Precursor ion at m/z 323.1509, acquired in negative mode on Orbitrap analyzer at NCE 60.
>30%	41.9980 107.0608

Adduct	[M-H]-
Formula	C18H20N4O2
Precursor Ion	C18H19N4O2-
Fragments	41.9980 CNO-
Diagnostic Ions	41.9980 = cyanate
Groups	lactam; urea; benzene ring; pyridine
Smiles	Cc1ccc(N2CC(NC(=O)Nc3cccc(C)n3)CC2=O)cc1
